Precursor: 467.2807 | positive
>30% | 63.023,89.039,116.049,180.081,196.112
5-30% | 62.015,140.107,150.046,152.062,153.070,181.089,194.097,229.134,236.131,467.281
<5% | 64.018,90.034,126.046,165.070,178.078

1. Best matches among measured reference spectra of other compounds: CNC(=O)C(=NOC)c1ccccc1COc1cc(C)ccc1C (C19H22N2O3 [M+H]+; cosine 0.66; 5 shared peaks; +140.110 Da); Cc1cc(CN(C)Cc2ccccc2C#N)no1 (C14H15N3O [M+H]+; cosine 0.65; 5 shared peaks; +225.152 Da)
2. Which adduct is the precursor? [M+H]+
3. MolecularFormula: C30H34N4O
4. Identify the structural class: Organoheterocyclic compounds > Diazinanes > Piperazines
5. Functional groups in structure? amide, tertiary amine, aniline nitrogen, nitrile, benzene ring, piperazine
6. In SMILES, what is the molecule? c1(-c2ccccc2)ccccc1N1CCN(CCCCCC(=O)NCc2ccc(C#N)cc2)CC1
7. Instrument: Orbitrap ID-X, MSn scans merged into one pseudo-MS2
8. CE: merged NCE 20/40/45/60
